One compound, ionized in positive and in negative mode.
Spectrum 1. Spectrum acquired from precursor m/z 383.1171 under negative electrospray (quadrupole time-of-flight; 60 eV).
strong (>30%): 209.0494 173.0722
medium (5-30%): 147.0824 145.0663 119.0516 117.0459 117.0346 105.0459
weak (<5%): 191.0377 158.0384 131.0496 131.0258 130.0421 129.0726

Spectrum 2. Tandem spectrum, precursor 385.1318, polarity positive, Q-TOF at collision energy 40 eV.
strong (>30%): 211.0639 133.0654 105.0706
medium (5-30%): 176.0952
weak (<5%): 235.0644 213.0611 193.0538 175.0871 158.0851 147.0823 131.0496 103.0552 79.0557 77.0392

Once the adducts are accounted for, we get 384.1244 from 383.1171 as [M-H]-; 384.1245 from 385.1318 as [M+H]+.
Formula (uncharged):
C21H21ClN2O3
Peak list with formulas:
from the [M+H]+ precursor, 211.0639 C10H12ClN2O+; 176.0952 C10H12N2O+; 133.0654 C9H9O+; 105.0706 C8H9+; 103.0552 C8H7+
Suggested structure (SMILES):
c1c(N2CCCC2=O)ccc(Cl)c1NC(=O)CC1CCOc2ccccc21
Name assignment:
N-[2-chloro-5-(2-oxopyrrolidin-1-yl)phenyl]-2-(3,4-dihydro-2H-1-benzopyran-4-yl)acetamide
